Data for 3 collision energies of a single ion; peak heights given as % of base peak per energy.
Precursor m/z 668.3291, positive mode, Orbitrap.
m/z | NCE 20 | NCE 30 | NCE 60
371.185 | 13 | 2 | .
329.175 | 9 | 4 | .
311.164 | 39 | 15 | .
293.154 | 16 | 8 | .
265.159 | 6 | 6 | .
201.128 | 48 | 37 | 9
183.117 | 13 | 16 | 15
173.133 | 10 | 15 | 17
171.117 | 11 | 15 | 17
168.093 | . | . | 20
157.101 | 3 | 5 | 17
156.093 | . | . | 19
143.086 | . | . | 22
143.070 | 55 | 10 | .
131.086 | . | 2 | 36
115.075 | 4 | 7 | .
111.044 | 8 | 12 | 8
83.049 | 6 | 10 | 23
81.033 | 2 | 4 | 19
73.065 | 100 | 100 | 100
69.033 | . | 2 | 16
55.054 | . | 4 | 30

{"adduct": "[M+NH4]+", "formula": "C33H46O13", "smiles": "CCC(C)(OC(C)=O)C(=O)OC1C(OC(C)=O)CC2C(C)(C3CC4C=COC4O3)C(C)CC(OC(C)=O)C2(COC(C)=O)C12CO2", "name": "Clerodendrin b acetate", "reported_from": "Volkameria inermis"}
